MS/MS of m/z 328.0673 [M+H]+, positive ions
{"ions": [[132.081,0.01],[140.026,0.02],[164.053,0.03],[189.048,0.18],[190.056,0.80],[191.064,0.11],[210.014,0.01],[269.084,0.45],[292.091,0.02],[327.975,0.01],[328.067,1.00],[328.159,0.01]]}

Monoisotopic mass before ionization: 327.0597. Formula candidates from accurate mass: C10H14FNO10 (-0.5 ppm), C17H14ClN3S (+1.0 ppm), C9H17F4NO3S2 (+4.4 ppm); 41 CHNOPSFCl formulas within 5 ppm. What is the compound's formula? C17H14ClN3S. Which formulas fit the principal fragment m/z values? 191.064 C10H11N2S+; 190.056 C10H10N2S+; 189.048 C10H9N2S+. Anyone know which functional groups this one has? benzene ring, thiazole, aryl chloride. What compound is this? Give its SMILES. Cc1csc(=NN=Cc2ccccc2Cl)n1-c1ccccc1. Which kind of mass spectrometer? Orbitrap ID-X. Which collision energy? 20% (normalized).
